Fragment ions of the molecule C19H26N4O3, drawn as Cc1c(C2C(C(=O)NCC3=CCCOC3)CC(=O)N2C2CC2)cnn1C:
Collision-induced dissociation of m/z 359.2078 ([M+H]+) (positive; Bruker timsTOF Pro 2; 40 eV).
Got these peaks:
135.0924 / 100 = C8H11N2+; 161.0717 / 46 = C9H9N2O+; 163.0870 / 41 = C9H11N2O+; 218.1291 / 39 = C12H16N3O+; 96.0808 / 34 = C6H10N+; 164.1186 / 28 = C9H14N3+; 124.0759 / 28 = C7H10NO+; 133.0764 / 25 = C8H9N2+; 246.1241 / 20 = C13H16N3O2+; 190.0977 / 18 = C10H12N3O+; 109.0765 / 17 = C6H9N2+; 175.1234 / 16 = C11H15N2+; 149.0720 / 15 = C8H9N2O+; 178.0982 / 14 = C9H12N3O+; 206.0931 / 13 = C10H12N3O2+; 160.0879 / 9 = C9H10N3+; 147.0921 / 8 = C9H11N2+; 122.0607 / 7 = C7H8NO+; 97.0655 / 6 = C6H9O+
Ion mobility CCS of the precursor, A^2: 185.8
